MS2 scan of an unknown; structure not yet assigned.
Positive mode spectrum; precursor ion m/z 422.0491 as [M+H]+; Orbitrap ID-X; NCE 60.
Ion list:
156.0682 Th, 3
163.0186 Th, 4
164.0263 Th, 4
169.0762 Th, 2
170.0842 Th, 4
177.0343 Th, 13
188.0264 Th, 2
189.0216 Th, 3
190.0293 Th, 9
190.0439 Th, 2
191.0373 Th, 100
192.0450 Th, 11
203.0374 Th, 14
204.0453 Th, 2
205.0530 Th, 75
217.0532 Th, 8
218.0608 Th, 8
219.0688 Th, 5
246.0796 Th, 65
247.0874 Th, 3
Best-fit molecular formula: C19H17Cl2N3O2S
Groups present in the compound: aniline nitrogen; sulfonamide; benzene ring; pyridine; piperazine; aryl chloride
In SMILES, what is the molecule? O=S(=O)(c1ccc(Cl)cc1)N1CCN(c2ccnc3cc(Cl)ccc23)CC1
